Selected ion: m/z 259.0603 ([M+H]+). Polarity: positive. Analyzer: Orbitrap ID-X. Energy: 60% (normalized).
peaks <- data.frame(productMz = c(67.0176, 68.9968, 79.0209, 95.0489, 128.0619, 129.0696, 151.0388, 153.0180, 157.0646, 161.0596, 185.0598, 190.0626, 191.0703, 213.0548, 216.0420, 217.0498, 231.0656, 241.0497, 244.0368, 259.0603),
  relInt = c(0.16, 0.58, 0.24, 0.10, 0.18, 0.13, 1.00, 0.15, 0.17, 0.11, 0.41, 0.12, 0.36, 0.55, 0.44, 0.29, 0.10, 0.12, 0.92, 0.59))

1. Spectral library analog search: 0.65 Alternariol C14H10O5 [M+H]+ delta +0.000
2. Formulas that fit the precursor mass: C10H6F4N4 (+0.6 ppm), C14H10O5 (+0.8 ppm), C12H12F2O2S (+1.6 ppm), C8H16Cl2N2O3 (-3.0 ppm); 17 CHNOPSFCl formulas within 5 ppm
3. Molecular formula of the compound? C14H10O5
4. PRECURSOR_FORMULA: C14H11O5+
5. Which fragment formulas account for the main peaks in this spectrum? 244.0368 C13H8O5+, 241.0497 C14H9O4+, 231.0656 C13H11O4+, 217.0498 C12H9O4+, 216.0420 C12H8O4+, 213.0548 C13H9O3+, 185.0598 C12H9O2+, 153.0180 C7H5O4+
6. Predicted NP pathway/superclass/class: Polyketides; Xanthones
7. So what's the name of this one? Norlichexanthone
8. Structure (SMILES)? Cc1cc(O)cc2oc3cc(O)cc(O)c3c(=O)c12
9. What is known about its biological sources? Penicillium griseofulvum, Penicillium concentricum, Penicillium canescens
